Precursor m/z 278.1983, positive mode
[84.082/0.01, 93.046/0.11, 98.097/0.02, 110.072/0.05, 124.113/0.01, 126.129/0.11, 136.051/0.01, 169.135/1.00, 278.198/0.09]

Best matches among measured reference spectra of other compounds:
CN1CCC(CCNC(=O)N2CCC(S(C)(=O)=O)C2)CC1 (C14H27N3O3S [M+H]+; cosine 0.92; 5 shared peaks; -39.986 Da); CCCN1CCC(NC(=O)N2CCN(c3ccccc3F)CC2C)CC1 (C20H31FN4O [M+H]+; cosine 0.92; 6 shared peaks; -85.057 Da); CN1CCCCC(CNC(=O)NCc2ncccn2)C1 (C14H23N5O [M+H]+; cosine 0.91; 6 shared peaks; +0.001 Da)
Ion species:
[M+H]+
Candidate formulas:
C11H24FN5O2 (-1.4 ppm), C14H23N5O (+2.8 ppm), C12H28N3O2P (-3.2 ppm), C11H27N5OS (-9.4 ppm); 7 CHNOPSFCl formulas within 10 ppm
What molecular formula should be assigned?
C14H23N5O
Detected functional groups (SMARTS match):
tertiary amine, urea, piperidine
What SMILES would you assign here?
CCN1CCC(CNC(=O)NCc2cnccn2)CC1
Instrument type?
Bruker timsTOF Pro 2
Energy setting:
20/40/60 eV combined
CCS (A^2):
165.7
